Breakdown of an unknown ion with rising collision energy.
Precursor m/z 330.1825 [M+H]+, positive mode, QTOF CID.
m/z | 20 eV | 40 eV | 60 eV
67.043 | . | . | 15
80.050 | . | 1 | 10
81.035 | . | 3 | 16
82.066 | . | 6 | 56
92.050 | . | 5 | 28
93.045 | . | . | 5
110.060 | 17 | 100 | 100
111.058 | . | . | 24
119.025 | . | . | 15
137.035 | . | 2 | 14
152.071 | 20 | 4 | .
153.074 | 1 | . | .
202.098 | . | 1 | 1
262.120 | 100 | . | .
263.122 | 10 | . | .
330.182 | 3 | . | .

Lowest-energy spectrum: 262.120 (C13H16N3O3+) on top. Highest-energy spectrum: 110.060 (C6H8NO+) on top.
Fragments: 262.120 C13H16N3O3+; 152.071 C8H10NO2+; 137.035 C6H5N2O2+; 119.025 C6H3N2O+; 110.060 C6H8NO+; 92.050 C6H6N+; 82.066 C5H8N+; 81.035 C5H5O+
Formula: C18H23N3O3
Smiles: CC(=O)N1CC2CC2(C(=O)Nc2ccc(OC3CCCC3)nc2)C1
